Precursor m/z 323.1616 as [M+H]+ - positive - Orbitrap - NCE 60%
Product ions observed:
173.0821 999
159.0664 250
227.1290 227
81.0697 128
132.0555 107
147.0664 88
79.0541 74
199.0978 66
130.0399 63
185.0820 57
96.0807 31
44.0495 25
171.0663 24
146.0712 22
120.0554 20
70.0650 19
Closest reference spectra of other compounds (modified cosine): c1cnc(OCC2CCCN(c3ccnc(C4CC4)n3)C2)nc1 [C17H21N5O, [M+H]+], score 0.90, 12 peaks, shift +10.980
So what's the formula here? C17H18N6O
Main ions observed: 227.1290 C13H15N4+, 173.0821 C9H9N4+, 159.0664 C8H7N4+
Structure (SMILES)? c1cnc(OCC2CCCN(c3ncnc4ncccc34)C2)nc1
